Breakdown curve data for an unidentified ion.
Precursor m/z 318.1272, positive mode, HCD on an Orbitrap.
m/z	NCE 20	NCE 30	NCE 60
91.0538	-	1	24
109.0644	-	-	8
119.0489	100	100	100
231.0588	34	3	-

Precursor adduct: [M+H]+
Major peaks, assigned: 231.0588 C12H11N2OS+, 119.0489 C8H7O+, 91.0538 C7H7+
What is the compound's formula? C16H19N3O2S
What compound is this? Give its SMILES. Cc1cccc(C(=O)Nc2ncc(CN3CCOCC3)s2)c1
